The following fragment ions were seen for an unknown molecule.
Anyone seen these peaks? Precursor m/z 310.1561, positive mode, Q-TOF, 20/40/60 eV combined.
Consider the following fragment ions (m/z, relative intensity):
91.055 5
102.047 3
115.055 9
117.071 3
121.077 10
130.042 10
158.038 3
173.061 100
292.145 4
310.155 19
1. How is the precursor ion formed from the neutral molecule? [M+H]+
2. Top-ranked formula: C18H19N3O2
3. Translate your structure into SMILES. CCc1ccc2occ(C(=O)NC(C)c3nccc(C)n3)c2c1
